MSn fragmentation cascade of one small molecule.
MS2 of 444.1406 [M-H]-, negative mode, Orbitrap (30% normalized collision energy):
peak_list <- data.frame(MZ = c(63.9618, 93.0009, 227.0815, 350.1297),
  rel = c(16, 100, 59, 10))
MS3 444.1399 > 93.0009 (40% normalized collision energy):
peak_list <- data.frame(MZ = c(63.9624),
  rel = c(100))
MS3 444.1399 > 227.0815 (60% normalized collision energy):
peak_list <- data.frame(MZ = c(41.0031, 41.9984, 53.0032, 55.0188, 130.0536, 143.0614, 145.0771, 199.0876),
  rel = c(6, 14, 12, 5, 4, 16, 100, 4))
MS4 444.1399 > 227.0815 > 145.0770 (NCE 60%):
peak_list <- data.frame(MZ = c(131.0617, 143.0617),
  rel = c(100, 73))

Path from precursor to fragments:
C22H23FN3O4S- -(C20H18FN3O2)-> C2H5O2S-
C22H23FN3O4S- -(C9H12FNO2S)-> C13H11N2O2- -(C4H2O2)-> C9H9N2-
Deduce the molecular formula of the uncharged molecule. C22H24FN3O4S. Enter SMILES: CCS(=O)(=O)N1CCCc2cc(NC(=O)C3CC(=O)N(c4ccc(F)cc4)C3)ccc21.
